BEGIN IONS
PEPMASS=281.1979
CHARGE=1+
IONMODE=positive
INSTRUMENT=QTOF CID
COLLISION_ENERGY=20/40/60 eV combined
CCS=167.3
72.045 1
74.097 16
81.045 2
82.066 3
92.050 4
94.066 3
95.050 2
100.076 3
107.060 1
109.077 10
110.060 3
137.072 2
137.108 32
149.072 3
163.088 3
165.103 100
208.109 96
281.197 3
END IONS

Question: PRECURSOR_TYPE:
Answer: [M+H]+
Question: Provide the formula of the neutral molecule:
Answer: C14H24N4O2
Question: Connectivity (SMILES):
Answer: CCc1n[nH]c(=O)c(CNC(=O)N(CC)CC)c1CC
